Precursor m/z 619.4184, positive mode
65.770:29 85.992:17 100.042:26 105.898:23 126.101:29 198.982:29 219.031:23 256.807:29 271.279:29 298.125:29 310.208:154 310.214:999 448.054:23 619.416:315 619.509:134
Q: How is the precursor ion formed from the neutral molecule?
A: [2M+H]+
Q: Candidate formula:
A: C16H27N3O3
Q: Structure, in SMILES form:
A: CC1(C)CN(C(=O)C2(C3(O)CNC3)CCC2)CC2(CNC2)O1
Q: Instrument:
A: Bruker timsTOF Pro 2
Q: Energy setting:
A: 20 eV
Q: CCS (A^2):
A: 246.8
